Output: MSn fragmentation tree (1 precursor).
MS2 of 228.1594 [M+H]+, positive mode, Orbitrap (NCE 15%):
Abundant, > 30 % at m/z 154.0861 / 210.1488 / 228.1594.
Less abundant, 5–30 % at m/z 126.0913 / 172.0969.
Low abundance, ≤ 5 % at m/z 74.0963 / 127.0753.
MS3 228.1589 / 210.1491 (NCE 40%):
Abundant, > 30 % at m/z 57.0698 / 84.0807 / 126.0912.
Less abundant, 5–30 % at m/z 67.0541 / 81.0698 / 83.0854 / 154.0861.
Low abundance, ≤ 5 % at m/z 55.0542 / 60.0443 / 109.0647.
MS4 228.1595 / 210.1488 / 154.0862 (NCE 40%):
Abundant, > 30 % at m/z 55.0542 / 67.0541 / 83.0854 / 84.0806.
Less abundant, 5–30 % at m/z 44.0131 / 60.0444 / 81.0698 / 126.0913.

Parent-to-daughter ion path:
C12H22NO3+, minus H2O gives C12H20NO2+, minus C4H8 gives C8H12NO2+
formula: C12H21NO3
smiles: O=C(CC1(C(=O)O)CCCC1)NC(C)(C)C
